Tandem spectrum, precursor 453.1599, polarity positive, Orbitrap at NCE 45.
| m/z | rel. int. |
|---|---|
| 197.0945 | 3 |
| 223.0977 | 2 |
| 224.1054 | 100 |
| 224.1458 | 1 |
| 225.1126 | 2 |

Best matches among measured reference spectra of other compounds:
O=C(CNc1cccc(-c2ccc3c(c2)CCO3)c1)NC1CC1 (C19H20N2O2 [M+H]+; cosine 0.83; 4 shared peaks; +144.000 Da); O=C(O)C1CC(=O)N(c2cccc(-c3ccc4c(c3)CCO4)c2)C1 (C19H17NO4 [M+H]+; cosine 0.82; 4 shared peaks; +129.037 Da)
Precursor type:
[M+H]+
Formula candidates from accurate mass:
C20H25FN4O5S (-0.8 ppm), C23H24N4O4S (+1.8 ppm), C15H20N10O7 (+2.2 ppm), C22H35Cl2FS2 (-3.3 ppm); 133 CHNOPSFCl formulas within 5 ppm
What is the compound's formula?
C23H24N4O4S
Give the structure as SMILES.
CCOc1ccc(S(=O)(=O)Nc2ccc(-c3cn4ccc(C)nc4n3)cc2)c(OCC)c1
